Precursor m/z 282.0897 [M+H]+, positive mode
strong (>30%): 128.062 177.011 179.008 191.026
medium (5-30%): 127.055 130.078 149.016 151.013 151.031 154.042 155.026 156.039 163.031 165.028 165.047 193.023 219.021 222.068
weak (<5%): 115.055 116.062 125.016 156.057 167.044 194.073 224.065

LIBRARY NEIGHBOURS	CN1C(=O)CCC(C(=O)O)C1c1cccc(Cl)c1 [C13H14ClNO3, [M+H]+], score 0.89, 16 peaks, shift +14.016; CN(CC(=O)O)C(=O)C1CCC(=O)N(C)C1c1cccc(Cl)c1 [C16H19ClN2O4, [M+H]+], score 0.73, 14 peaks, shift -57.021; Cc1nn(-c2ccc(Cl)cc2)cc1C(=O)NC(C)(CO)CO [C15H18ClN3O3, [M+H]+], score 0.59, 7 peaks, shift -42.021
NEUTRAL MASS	281.0819
CANDIDATE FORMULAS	C14H16ClNO3 (+2.0 ppm), C9H17Cl2N5O (+5.0 ppm), C15H11N3O3 (+8.5 ppm); 33 CHNOPSFCl formulas within 10 ppm
FORMULA	C14H16ClNO3
PRECURSOR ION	C14H17ClNO3+
FRAGMENTS	191.026 C11H8ClO+; 177.011 C10H6ClO+; 163.031 C10H8Cl+; 154.042 C8H9ClN+; 149.016 C9H6Cl+; 130.078 C10H10+; 128.062 C10H8+; 127.055 C10H7+
SMILES	COC(=O)C1CCC(=O)N(C)C1c1cccc(Cl)c1
INSTRUMENT	Bruker timsTOF Pro 2
COLLISION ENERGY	40 eV
CCS	164.0
